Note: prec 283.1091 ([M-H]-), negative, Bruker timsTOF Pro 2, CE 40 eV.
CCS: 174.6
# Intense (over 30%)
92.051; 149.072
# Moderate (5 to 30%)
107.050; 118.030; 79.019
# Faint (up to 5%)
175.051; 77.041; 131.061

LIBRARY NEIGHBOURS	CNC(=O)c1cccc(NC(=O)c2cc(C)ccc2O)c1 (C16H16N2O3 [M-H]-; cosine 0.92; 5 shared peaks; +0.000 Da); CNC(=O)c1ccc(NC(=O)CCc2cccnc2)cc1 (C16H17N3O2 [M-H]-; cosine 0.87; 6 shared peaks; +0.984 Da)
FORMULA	C16H16N2O3
SMILES	CNC(=O)c1ccc(NC(=O)c2ccoc2C2CC2)cc1
NAME	2-cyclopropyl-N-[4-(methylcarbamoyl)phenyl]furan-3-carboxamide
